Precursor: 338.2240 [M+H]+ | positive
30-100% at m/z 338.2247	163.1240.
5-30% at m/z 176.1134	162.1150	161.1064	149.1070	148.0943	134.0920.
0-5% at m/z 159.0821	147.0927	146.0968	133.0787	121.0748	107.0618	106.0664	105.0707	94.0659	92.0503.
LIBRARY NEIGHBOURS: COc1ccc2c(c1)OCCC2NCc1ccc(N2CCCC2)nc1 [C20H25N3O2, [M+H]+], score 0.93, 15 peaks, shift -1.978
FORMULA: C21H27N3O
SMILES: Cc1ccc2c(c1)C(NCc1ccc(N3CCCC3)nc1)CCCO2
INSTRUMENT: Bruker timsTOF Pro 2
COLLISION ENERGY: stepped 20/40/60 eV
